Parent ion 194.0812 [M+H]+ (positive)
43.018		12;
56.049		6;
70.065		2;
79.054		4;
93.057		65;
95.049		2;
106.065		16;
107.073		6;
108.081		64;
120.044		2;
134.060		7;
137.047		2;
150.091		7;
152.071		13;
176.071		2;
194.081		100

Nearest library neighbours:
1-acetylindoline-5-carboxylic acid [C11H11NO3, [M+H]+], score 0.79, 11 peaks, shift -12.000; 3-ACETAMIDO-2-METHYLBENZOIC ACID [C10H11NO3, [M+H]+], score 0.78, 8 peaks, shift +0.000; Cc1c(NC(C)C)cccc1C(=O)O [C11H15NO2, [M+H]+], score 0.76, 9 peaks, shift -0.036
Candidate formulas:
C10H11NO3 (+0.2 ppm), C8H13F2NS (+1.3 ppm), C5H12ClN5O (+4.6 ppm)
Elemental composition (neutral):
C10H11NO3
Major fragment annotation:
152.071 C8H10NO2+; 108.081 C7H10N+; 106.065 C7H8N+; 93.057 C6H7N+; 43.018 C2H3O+
Which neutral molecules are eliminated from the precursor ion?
C2H2O (ketene) to 152.071
Write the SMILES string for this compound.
CC(=O)N(C)c1ccc(C(=O)O)cc1
Which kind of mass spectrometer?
Orbitrap ID-X
CE:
stepped or merged NCE 20/30/45/60
